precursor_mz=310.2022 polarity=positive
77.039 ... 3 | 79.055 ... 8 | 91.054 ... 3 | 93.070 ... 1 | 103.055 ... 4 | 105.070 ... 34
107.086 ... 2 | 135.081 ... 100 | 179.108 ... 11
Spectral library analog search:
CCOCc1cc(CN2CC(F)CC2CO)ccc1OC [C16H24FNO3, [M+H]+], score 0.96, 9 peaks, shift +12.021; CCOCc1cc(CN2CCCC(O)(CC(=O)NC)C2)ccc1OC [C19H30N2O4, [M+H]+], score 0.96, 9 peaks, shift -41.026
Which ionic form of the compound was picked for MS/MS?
[M+H]+
Formula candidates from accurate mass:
C10H27N7O2S (+0.7 ppm), C18H23N5 (-1.4 ppm), C17H27NO4 (+3.0 ppm); 14 CHNOPSFCl formulas within 10 ppm
Neutral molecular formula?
C17H27NO4
Which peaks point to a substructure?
91.054 = benzyl/tropylium; 77.039 = phenyl
Detected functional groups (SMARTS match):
alcohol; methoxy; tertiary amine; benzene ring; pyrrolidine
Annotation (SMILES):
CCOCc1cc(CN2CC(OC)CC2CO)ccc1OC
Instrument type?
Bruker timsTOF Pro 2
Collision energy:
40 eV
Collision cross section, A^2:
173.9
